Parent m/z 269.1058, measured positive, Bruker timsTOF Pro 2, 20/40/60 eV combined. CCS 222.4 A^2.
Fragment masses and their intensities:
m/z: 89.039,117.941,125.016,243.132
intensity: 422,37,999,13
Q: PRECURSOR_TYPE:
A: [M+H]+
Q: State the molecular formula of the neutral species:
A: C13H17ClN2O2
Q: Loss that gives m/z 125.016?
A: C6H12N2O2
Q: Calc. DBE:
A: 6
Q: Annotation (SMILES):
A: NC1CCN(C(=O)COCc2ccccc2Cl)C1
